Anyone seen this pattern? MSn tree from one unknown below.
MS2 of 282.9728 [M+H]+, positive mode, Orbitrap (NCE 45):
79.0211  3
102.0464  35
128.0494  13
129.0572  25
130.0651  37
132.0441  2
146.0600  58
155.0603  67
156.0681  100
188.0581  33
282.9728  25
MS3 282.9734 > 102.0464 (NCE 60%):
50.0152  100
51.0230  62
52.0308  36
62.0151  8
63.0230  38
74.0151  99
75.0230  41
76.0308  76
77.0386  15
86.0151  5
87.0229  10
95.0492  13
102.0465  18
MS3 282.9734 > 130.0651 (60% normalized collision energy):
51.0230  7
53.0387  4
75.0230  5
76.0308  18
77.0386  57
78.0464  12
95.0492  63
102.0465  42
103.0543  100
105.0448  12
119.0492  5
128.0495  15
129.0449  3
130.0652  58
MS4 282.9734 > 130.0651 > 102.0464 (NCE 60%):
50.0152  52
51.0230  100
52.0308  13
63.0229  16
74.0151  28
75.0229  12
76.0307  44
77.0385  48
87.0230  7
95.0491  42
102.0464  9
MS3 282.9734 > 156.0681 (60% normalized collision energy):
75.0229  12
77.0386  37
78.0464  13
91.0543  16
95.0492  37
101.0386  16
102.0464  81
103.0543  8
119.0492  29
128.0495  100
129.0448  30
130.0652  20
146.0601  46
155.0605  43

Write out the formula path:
C10H8IN2+ -(I)-> C10H8N2+
Formula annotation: C10H7IN2. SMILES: Ic1cc(-c2ccccc2)ncn1. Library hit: 4-iodo-6-phenylpyrimidine.
